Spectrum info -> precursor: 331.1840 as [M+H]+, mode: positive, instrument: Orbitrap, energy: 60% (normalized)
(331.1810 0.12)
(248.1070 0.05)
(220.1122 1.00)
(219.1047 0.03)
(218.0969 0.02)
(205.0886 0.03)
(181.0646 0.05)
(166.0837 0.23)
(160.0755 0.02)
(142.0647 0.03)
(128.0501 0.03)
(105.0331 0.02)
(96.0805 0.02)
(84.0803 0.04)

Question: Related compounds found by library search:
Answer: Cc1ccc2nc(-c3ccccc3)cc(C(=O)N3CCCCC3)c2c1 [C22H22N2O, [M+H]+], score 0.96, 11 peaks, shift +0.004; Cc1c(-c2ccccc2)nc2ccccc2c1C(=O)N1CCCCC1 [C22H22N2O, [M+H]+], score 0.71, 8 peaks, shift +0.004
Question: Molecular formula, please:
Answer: C19H26N2OS
Question: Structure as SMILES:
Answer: C(Cc1c(C)[nH]c(SCc2ccc(C)cc2C)nc1=O)C(C)C
